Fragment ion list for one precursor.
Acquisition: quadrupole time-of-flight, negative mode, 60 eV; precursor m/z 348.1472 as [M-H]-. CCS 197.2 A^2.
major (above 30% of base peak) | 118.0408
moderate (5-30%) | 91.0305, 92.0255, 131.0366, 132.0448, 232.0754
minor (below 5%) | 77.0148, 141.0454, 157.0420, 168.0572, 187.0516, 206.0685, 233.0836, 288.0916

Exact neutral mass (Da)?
349.1539
Formula, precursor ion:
C19H18N5O2-
Precursor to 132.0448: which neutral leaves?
C11H12N4O
What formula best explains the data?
C19H19N5O2
Calc. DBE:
13
Can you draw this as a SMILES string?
Cc1ccc(C(=O)NCC2CC2)cc1NC(=O)c1cn2cccnc2n1
